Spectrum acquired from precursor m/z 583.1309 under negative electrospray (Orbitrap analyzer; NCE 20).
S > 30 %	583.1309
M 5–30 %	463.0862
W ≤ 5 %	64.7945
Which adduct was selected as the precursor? [M-H]-. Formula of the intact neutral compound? C25H28O16. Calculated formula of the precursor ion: C25H27O16-. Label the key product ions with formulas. 463.0862 C21H19O12-. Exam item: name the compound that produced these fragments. Neomangiferin. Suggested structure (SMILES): c1c(O)c(C2OC(CO)C(O)C(O)C2O)c(O)c2c(=O)c3cc(OC4OC(CO)C(O)C(O)C4O)c(O)cc3oc12. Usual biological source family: Gentianaceae.
